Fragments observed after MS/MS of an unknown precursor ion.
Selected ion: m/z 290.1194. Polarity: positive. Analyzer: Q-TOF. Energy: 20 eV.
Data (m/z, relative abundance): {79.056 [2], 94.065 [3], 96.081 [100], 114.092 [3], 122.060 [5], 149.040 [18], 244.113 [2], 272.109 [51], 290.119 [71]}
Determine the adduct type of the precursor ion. [M+H]+
Formula: C16H16FNO3
Which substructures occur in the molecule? amide, alcohol, benzene ring, pyrrolidine, furan, aryl fluoride
Resolved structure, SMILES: O=C(Cc1coc2cc(F)ccc12)N1CC(O)C2(CC2)C1
